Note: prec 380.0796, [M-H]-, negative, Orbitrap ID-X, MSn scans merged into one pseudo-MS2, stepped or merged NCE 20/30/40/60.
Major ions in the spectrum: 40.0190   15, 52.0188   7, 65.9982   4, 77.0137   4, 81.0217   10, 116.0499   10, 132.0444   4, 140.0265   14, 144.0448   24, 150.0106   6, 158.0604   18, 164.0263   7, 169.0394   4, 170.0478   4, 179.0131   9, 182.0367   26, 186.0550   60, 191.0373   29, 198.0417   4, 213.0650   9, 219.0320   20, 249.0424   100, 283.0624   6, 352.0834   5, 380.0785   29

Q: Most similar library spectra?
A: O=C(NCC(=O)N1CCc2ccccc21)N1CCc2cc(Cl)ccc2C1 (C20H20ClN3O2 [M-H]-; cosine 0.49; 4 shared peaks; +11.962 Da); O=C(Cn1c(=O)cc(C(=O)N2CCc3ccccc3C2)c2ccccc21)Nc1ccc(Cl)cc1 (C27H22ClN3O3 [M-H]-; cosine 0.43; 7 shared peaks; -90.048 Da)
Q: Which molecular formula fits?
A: C20H16ClN3O3
Q: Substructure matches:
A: imide, ketone, aniline nitrogen, benzene ring, aryl chloride
Q: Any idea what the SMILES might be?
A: CC(=O)C1=NN(c2cccc(Cl)c2C)C2C(=O)N(c3ccccc3)C(=O)C12
